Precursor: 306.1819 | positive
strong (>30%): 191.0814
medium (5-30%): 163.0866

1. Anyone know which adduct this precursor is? [M+H]+
2. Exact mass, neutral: 305.1739
3. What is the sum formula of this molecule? C16H23N3O3
4. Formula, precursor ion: C16H24N3O3+
5. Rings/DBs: 7
6. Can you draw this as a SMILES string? CC(C(=O)NCC1CCOCC1)n1nc2c(cc1=O)CCC2
7. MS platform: Orbitrap ID-X
8. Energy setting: NCE 20%
